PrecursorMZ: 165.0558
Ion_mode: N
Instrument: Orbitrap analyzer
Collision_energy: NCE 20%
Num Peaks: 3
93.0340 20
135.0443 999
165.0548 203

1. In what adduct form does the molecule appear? [M-H]-
2. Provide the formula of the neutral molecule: C9H10O3
3. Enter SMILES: O=C(CCO)c1ccc(O)cc1
4. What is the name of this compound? 3,4'-Dihydroxypropiophenone
